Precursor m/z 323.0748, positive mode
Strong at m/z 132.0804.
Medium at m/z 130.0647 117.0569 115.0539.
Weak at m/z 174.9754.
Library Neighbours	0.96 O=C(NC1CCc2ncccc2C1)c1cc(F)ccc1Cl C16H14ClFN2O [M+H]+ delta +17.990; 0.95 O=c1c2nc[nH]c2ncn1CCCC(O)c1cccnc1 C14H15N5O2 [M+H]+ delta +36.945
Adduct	[M+H]+
Neutral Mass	322.0684
Formula	C16H13ClF2N2O
Precursor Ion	C16H14ClF2N2O+
Smiles	C1c2cccnc2CCC1NC(=O)c1cc(F)c(Cl)cc1F
Instrument	Orbitrap ID-X
Collision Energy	NCE 60
